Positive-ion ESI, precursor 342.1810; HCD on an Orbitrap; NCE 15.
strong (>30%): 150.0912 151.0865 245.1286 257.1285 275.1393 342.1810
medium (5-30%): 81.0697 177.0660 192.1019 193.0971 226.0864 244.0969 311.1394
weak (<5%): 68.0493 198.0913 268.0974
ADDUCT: [M+H]+
FORMULA: C19H23N3O3
GROUPS: amide; benzene ring
NAME: N-methyl-3-({[4-(1H-pyrrol-1-yl)tetrahydro-2H-pyran-4-yl]acetyl}amino)benzamide
SMILES: CNC(=O)c1cccc(NC(=O)CC2(n3cccc3)CCOCC2)c1
